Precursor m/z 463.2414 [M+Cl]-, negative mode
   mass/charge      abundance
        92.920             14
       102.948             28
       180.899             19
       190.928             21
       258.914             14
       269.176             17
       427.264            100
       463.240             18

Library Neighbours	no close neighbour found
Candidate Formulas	C23H36N6S (-0.5 ppm), C17H35F3N6O3 (-0.6 ppm), C24H42Cl2N2 (-1.2 ppm), C14H36N8O7 (+3.0 ppm); 33 CHNOPSFCl formulas within 5 ppm
Formula	C23H36N6S
Fragments	427.264 C23H35N6S-; 269.176 C16H21N4-
Groups	tertiary amine, aniline nitrogen, benzene ring, pyridine, piperazine
Smiles	CCN(CC)CCNC(=S)Nc1ccc2nc(N3CCN(CC)CC3)cc(C)c2c1
Name	D-I03
Instrument	Orbitrap ID-X, MSn scans merged into one pseudo-MS2
Collision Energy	stepped or merged NCE 15/20/40/60
